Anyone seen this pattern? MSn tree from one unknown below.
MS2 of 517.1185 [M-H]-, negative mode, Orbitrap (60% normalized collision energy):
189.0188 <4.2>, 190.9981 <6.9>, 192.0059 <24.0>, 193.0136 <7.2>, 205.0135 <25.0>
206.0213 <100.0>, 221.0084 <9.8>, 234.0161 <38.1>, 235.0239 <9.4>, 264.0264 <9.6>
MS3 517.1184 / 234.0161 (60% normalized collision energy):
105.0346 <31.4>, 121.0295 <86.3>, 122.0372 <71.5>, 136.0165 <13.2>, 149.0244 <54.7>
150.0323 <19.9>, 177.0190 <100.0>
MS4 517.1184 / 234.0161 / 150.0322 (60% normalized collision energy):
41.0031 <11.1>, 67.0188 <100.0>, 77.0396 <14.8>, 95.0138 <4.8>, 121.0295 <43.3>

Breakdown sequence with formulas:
C21H25O15-, minus C10H19O9 gives C11H6O6-, minus C3O3 gives C8H6O3-
1. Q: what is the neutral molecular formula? C21H26O15
2. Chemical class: Phenylpropanoids and polyketides > Coumarins and derivatives > Coumarin glycosides
3. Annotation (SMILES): O=c1ccc2c(O)c(C3OC(CO)C(O)C(O)C3O)c(O)c(OC3OC(CO)C(O)C(O)C3O)c2o1
